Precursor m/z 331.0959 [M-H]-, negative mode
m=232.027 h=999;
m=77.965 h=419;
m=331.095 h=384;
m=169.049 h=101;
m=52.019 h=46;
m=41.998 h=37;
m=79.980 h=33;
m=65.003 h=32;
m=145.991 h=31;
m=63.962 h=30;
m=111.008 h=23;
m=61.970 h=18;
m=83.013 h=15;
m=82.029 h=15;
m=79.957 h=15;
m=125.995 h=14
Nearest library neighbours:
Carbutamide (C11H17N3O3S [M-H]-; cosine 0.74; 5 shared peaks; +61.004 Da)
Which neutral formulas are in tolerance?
C14H13FN6O3 (-0.4 ppm), C11H22FO8P (-1.4 ppm), C13H20N2O6S (-3.1 ppm), C11H14F2N6O4 (-3.9 ppm); 43 CHNOPSFCl formulas within 5 ppm
Proposed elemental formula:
C13H20N2O6S
Product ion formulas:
145.991 C4H4NO3S-; 79.980 H2NO2S-; 77.965 NO2S-; 65.003 C4HO-; 52.019 C3H2N-; 41.998 CNO-
What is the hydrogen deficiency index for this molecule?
5
Inferred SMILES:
CCCCNC(=O)NS(=O)(=O)c1ccc(C(=O)OC(C)C)o1
Best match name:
isopropyl 5-({[(butylamino)carbonyl]amino}sulfonyl)-2-furoate
Instrument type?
Orbitrap ID-X
CE:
merged NCE 20/30/60
